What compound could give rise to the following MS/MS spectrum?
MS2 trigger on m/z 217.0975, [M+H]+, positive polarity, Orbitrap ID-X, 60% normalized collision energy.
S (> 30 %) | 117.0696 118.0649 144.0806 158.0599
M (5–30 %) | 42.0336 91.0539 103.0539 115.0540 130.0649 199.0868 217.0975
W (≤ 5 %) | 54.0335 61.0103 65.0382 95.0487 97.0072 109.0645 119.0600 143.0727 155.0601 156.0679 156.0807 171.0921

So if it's [M+H]+, the molecule itself is 217.0975 - 1.0073 = 216.0902 Da.
4 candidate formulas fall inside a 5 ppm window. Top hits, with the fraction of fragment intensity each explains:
C12H12N2O2 +1.6 ppm, 99%
C7H15F3N2S -2.7 ppm, 3%
C9H13FN2O3 -3.7 ppm, 14%
C9H16ClF3 +4.4 ppm, 0%
C9H13FN2O3 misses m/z 155.0601; C12H12N2O2 gets it as C10H7N2+.
Fragment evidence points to C12H12N2O2; deviation +1.6 ppm, 8 rings plus double bonds.
Major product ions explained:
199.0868 C12H11N2O+, loss of water (H2O)
171.0921 C11H11N2+, loss of formic acid (or H2O + CO) (CH2O2)
155.0601 C10H7N2+, loss of C2H6O2
91.0539 C7H7+, loss of C5H6N2O2
Structure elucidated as n1c(-c2cccc(C)c2)[nH]c(C)c1C(=O)O; its formula is C12H12N2O2.
